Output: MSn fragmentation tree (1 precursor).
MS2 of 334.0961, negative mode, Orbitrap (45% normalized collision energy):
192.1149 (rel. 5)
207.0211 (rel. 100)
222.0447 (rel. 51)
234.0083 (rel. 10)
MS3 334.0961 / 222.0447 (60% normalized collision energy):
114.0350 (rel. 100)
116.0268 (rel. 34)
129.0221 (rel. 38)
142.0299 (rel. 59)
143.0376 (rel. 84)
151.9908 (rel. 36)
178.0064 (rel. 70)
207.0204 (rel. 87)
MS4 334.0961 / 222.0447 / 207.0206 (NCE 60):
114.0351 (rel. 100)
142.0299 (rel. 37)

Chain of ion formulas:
C16H17ClN3O3-, minus C6H8O2 gives C10H9ClN3O-, minus CH3 gives C9H6ClN3O-
adduct: [M-H]-
formula: C16H18ClN3O3
smiles: COc1ccc(Cl)cc1-c1cc(NC(=O)CC2CCOC2)n[nH]1
